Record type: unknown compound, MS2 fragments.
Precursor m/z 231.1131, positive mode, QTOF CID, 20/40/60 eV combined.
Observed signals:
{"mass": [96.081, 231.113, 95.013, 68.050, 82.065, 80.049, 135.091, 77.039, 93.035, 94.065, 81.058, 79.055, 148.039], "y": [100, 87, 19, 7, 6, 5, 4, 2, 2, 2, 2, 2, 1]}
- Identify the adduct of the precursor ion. [M+H-H2O]+
- What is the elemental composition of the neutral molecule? C13H16N2O3
- Identify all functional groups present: alcohol, tertiary amine, piperidine, furan
- Structure, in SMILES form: OC1CCCN(Cc2cc(-c3ccco3)on2)C1
